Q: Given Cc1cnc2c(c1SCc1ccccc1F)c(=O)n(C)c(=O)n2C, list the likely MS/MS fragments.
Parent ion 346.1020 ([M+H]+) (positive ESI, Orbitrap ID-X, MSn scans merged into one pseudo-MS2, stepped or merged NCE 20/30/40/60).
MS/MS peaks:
Small, <5%:
79.042; 83.029; 106.052; 123.014; 124.021; 134.047; 152.040; 222.033 [C9H8N3O2S+]
Medium, 5-30%:
53.039; 97.010; 109.045 [C7H6F+]; 125.029; 151.032; 152.016; 153.048; 179.027; 191.069 [C9H9N3O2+]; 236.049 [C10H10N3O2S+]; 346.101 [C17H17FN3O2S+]
Large, >30%:
237.057 [C10H11N3O2S+]
